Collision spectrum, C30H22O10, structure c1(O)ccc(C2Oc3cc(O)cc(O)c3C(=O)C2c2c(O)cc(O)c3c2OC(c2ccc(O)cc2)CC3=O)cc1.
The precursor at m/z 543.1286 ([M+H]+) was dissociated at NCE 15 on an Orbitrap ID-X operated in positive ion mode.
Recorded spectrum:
>30% at m/z 153.0184 [C7H5O4+].
5-30% at m/z 231.0657 [C13H11O4+]	391.1185 [C23H19O6+]	417.0978 [C24H17O7+]	423.0720 [C22H15O9+]	543.1286 [C30H23O10+].
<5% at m/z 271.0610 [C15H11O5+].
